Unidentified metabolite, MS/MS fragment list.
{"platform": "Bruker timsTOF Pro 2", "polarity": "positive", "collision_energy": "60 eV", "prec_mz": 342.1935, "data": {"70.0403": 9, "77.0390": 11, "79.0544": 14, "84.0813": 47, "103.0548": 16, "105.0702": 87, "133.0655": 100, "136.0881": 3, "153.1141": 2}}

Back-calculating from [M+H]+, 342.1935 - 1.0073 yields a neutral mass of 341.1862 Da.
Against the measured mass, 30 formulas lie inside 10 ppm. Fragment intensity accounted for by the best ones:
C18H23N5O2 +3.1 ppm, 100%
C13H24ClN9 +5.6 ppm, 100%
C17H27NO6 +7.0 ppm, 100%
Spectrum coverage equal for C18H23N5O2 and C13H24ClN9. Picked C18H23N5O2, +3.1 ppm, RDBE 10.
Breaking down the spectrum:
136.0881 C7H10N3+, loss of C11H14N2O2
133.0655 C9H9O+, loss of C9H15N5O
105.0702 C8H9+, loss of C10H15N5O2
103.0548 C8H7+, loss of C10H17N5O2
84.0813 C5H10N+, loss of C13H14N4O2; tetrahydropyridinium (piperidine type)
77.0390 C6H5+, loss of C12H19N5O2; phenyl
70.0403 C2H4N3+, loss of C16H20N2O2
Our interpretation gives 3,4-dimethyl-N-{2-oxo-2-[2-(1H-1,2,4-triazol-3-yl)piperidin-1-yl]ethyl}benzamide (C18H23N5O2): Cc1ccc(C(=O)NCC(=O)N2CCCCC2c2nc[nH]n2)cc1C
